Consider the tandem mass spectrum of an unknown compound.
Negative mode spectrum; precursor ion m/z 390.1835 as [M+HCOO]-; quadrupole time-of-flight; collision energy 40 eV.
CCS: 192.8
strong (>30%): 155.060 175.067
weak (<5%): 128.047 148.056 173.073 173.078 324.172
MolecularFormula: C19H24FN3O2
What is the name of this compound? rac-2-fluoro-N-{2-[(1R,2R)-2-hydroxycyclohexyl]ethyl}-5-(1-methyl-1H-pyrazol-4-yl)benzamide
Structure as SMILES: Cn1cc(-c2ccc(F)c(C(=O)NCCC3CCCCC3O)c2)cn1
